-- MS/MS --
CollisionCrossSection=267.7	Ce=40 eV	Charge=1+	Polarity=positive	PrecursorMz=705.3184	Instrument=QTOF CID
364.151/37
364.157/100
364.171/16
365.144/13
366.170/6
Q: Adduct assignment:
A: [2M+Na]+
Q: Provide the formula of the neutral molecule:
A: C18H20FN5O
